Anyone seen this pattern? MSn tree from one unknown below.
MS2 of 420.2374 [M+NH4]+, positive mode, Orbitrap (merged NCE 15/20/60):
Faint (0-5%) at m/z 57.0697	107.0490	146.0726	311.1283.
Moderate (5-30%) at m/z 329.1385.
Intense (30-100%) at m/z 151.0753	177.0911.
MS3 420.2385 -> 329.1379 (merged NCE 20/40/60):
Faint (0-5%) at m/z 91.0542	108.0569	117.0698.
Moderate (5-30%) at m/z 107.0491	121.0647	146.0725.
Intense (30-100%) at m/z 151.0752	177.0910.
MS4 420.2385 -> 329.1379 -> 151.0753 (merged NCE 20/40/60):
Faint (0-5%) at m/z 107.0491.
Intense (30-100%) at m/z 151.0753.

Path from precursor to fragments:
C23H34NO6+ -(C4H13NO)-> C19H21O5+ -(C10H10O3)-> C9H11O2+
Deduce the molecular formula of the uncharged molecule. C23H30O6
Predicted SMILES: COc1ccc(CCC(O)c2cccc(OCC(=O)OC(C)(C)C)c2)cc1OC
